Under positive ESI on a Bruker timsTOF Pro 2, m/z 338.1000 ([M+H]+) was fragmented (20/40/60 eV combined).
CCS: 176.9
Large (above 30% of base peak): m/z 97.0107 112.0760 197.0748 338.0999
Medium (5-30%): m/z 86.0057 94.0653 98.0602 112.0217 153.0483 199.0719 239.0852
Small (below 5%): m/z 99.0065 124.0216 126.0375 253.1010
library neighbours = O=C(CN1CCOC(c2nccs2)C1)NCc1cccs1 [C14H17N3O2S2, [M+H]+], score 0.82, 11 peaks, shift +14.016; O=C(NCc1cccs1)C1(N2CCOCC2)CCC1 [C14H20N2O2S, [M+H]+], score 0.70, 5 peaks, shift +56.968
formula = C15H19N3O2S2
precursor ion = C15H20N3O2S2+
smiles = CC(C(=O)NCc1cccs1)N1CCOC(c2nccs2)C1
